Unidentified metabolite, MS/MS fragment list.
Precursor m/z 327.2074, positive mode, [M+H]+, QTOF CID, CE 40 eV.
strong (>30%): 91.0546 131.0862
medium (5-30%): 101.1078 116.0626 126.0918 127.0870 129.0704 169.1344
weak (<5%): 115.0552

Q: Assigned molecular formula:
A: C20H26N2O2
Q: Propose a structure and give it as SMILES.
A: O=C(C1CC1)N1CCCN(C(=O)C(c2ccccc2)C2CC2)CC1
